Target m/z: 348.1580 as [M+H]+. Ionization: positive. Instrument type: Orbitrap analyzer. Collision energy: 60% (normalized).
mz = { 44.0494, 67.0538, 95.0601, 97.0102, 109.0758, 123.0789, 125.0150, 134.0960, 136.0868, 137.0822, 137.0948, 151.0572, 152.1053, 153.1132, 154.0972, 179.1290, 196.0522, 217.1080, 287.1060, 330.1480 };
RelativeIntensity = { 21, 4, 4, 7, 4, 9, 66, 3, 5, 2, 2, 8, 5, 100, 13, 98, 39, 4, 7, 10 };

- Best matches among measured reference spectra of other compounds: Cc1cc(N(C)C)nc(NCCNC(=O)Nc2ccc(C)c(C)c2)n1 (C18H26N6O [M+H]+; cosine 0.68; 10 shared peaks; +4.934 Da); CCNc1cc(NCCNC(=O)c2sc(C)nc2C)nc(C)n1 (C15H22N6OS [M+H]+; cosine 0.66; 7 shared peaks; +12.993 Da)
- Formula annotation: C17H22ClN5O
- Which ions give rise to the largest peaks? 330.1480 C17H21ClN5+, 287.1060 C15H16ClN4+, 196.0522 C10H11ClNO+, 179.1290 C9H15N4+, 153.1132 C7H13N4+, 125.0150 C7H6Cl+, 123.0789 C6H9N3+, 44.0494 C2H6N+
- Any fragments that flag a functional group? 125.0150 = chlorobenzyl
- Detected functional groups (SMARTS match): amide; benzene ring; pyrimidine; aryl chloride
- Assigned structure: Cc1cc(N(C)C)nc(NCCNC(=O)Cc2ccc(Cl)cc2)n1
